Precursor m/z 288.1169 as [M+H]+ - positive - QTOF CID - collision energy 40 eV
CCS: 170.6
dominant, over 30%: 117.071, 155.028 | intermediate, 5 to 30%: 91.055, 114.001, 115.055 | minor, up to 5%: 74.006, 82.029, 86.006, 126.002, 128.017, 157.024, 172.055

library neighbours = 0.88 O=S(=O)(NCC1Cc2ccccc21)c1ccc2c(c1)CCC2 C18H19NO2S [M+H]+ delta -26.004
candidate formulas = C15H17N3OS (+1.4 ppm), C17H18ClNO (+6.7 ppm), C11H17N3O6 (-7.4 ppm); 31 CHNOPSFCl formulas within 10 ppm
formula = C15H17N3OS
fragments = 155.028 C6H7N2OS+; 128.017 C5H6NOS+; 117.071 C9H9+; 115.055 C9H7+; 91.055 C7H7+
groups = amide, benzene ring
smiles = CNc1snc(C)c1C(=O)NC1CCc2ccccc21
